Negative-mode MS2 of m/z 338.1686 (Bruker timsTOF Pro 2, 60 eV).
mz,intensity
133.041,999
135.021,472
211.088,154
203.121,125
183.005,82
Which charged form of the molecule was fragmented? [M-H]-. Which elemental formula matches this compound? C17H23F2N3O2. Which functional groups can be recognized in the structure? urea, pyridine, piperidine. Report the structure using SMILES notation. CC1CCN(C(=O)Nc2cccc(OCC(F)F)n2)CC12CCC2.
